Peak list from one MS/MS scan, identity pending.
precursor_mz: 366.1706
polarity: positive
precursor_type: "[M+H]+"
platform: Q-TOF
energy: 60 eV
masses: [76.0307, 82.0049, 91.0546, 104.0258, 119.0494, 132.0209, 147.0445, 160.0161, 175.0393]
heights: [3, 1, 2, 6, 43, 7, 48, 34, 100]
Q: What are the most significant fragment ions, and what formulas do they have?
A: 175.0393 C10H7O3+, 147.0445 C9H7O2+, 119.0494 C8H7O+
Q: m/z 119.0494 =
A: C8H7O+
Q: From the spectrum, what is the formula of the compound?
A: C22H23NO4
Q: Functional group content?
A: amide; alcohol; methoxy; benzene ring; piperidine; furan
Q: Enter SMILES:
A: COc1ccc2occ(C(=O)N3CCC(c4ccccc4)C(CO)C3)c2c1
Q: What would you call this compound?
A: [(3R,4R)-1-(5-methoxy-1-benzofuran-3-carbonyl)-4-phenylpiperidin-3-yl]methanol
